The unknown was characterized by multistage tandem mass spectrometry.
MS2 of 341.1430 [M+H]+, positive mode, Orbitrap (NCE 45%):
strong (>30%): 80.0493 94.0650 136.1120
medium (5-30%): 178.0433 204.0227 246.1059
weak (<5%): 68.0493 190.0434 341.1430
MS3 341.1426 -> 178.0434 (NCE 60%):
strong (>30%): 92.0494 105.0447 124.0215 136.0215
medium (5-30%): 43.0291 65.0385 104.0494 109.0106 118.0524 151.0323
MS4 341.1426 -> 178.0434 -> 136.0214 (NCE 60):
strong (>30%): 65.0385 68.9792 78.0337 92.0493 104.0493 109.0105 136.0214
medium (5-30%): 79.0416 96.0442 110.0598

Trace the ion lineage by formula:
C18H21N4OS+ -(C10H13NO)-> C8H8N3S+ -(CH2N2)-> C7H6NS+
FORMULA: C18H20N4OS
SMILES: CC(C)CC(C(=O)Nc1nc(-c2cccnc2)cs1)n1cccc1
